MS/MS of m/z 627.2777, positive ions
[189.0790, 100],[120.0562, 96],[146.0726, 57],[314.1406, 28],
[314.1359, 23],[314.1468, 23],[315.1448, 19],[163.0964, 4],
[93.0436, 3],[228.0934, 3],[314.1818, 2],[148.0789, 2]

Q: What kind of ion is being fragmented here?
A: [2M+H]+
Q: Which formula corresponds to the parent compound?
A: C16H16FN5O
Q: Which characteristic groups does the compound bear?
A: urea, benzene ring, pyridine, aryl fluoride
Q: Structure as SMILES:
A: Fc1ccc(CNC(=O)NC(C)c2nnc3ccccn23)cc1
Q: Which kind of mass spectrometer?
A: Bruker timsTOF Pro 2
Q: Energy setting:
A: 60 eV
